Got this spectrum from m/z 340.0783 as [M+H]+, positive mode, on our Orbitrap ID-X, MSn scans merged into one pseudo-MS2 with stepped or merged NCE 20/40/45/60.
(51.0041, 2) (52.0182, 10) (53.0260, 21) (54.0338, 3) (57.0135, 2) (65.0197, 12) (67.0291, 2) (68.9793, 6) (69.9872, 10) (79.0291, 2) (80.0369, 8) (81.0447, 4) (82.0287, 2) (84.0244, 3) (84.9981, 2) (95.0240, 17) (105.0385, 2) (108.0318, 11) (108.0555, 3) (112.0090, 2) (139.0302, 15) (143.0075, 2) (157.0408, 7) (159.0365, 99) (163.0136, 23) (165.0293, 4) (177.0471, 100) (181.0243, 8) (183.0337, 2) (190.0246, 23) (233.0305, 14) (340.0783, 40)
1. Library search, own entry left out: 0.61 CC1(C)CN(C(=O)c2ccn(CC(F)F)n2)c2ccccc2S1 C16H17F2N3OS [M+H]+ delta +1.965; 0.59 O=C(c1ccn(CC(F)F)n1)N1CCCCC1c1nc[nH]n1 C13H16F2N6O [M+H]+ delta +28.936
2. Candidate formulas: C12H11F2N7OS (-1.1 ppm), C11H21ClF3NOS2 (+1.5 ppm), C11H18NO9P (-2.6 ppm), C7H20ClFN5O3PS (+3.9 ppm); 47 CHNOPSFCl formulas within 5 ppm
3. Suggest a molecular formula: C12H11F2N7OS
4. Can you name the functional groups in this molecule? amide; pyrazole
5. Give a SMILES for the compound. Cn1cc(-c2nsc(NC(=O)c3ccn(CC(F)F)n3)n2)cn1
